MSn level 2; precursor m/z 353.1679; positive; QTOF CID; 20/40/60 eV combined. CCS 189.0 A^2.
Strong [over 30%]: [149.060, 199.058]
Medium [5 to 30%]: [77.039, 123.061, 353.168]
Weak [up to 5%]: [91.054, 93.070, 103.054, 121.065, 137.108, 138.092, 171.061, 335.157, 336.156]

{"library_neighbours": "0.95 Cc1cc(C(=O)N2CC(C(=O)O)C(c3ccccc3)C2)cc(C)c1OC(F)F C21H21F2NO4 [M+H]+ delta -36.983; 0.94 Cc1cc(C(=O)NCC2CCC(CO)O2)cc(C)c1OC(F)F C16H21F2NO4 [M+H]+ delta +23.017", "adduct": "[M+H]+", "candidate_formulas": "C18H22F2N2O3 (+2.2 ppm), C15H29ClN2O3S (+5.3 ppm), C21H21FN2O2 (+5.4 ppm); 57 CHNOPSFCl formulas within 10 ppm", "formula": "C18H22F2N2O3", "precursor_ion": "C18H23F2N2O3+", "fragments": "335.157 C18H21F2N2O2+; 199.058 C10H9F2O2+; 138.092 C8H12NO+; 123.061 C8H8F+; 121.065 C8H9O+; 103.054 C8H7+; 91.054 C7H7+; 77.039 C6H5+", "smiles": "Cc1cc(C(=O)NC2CCC(=O)NC23CCC3)cc(C)c1OC(F)F"}
